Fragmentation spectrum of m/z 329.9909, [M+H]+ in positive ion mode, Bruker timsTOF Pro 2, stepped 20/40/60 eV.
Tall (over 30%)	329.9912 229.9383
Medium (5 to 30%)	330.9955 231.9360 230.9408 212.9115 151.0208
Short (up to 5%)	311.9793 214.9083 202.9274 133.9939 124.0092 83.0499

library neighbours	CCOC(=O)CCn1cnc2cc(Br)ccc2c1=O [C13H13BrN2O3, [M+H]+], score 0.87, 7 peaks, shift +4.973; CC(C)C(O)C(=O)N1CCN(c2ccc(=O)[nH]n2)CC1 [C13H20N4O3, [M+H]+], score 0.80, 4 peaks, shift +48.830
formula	C11H12BrN3O2S
fragments	311.9793 C11H11BrN3OS+, 229.9383 C6H5BrN3S+, 212.9115 C6H2BrN2S+, 133.9939 C6H2N2S+
smiles	OC1CC(Nc2ncc3scc(Br)c3n2)CC1O
